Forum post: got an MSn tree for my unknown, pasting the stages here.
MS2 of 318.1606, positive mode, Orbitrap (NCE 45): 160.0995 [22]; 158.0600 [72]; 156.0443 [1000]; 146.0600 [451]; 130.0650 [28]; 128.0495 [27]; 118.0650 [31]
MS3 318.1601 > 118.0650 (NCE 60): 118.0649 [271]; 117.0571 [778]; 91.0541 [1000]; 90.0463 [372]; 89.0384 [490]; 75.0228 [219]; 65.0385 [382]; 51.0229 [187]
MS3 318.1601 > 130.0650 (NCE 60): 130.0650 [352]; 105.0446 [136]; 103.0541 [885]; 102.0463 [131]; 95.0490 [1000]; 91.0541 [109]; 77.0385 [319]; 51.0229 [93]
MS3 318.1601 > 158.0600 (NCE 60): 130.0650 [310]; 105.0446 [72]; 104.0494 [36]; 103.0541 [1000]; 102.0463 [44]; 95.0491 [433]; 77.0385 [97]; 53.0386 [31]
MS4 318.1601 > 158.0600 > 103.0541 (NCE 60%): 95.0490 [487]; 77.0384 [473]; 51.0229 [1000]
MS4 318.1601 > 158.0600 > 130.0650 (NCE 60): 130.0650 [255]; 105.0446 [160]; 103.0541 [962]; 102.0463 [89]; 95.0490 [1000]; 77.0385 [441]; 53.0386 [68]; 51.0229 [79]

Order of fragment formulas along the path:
C20H20N3O+ -(C12H12N2O)-> C8H8N+
C20H20N3O+ -(C11H12N2O)-> C9H8N+
C20H20N3O+ -(C10H12N2)-> C10H8NO+ -(C2HNO)-> C8H7+
C20H20N3O+ -(C10H12N2)-> C10H8NO+ -(CO)-> C9H8N+
adduct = [M+H]+
formula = C20H19N3O
smiles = N1(c2ccccc2)CCN(C(=O)c2cncc3ccccc23)CC1
